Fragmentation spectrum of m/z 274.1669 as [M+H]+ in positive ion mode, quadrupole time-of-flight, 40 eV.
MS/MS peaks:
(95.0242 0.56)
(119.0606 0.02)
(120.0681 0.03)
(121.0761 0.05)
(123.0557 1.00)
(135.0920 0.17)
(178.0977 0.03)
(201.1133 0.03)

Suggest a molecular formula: C14H19N5O
Predicted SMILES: CCn1cc(C(=O)NCC2CCn3ccnc3C2)cn1
